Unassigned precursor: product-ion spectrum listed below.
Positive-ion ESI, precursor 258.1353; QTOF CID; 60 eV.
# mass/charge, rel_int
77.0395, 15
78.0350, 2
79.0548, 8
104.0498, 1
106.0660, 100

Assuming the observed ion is [M+H]+, M is 258.1353 - 1.0073 = 257.1280 Da.
12 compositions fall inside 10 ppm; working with C13H15N5O (+1.4 ppm; RDBE 9).
Proposed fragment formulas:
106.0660 C7H8N+, loss of C6H8N4O
79.0548 C6H7+, loss of C7H9N5O
77.0395 C6H5+, loss of C7H11N5O; phenyl
Fragments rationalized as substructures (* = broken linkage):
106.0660 *Cc1ccc(N*)cc1
79.0548 *c1ccc(*)cc1
77.0395 *c1ccc(*)cc1
Note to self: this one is O=C(Nc1ccc(Cc2nnn[nH]2)cc1)C1CCC1, C13H15N5O.
